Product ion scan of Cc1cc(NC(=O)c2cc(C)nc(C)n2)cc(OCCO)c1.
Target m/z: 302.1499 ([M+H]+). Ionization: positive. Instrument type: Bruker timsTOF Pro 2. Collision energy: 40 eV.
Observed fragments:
107.0608 / 288 (C6H7N2+), 108.0685 / 412 (C6H8N2+), 172.0763 / 501, 176.0711 / 230 (C10H10NO2+), 200.0712 / 999
201.1263 / 234, 229.1213 / 285, 244.0974 / 194
CCS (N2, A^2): 188.1
